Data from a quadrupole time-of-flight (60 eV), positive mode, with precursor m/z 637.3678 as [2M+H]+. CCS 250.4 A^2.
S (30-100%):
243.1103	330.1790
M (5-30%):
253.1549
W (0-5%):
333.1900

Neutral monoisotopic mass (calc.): 318.1804. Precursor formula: C30H45N12O4+. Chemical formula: C15H22N6O2. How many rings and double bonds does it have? 8. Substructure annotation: amide, tertiary amine, piperidine. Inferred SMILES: Cc1cc(NC(=O)C(C)N2CCC(Cn3ccnn3)CC2)no1.
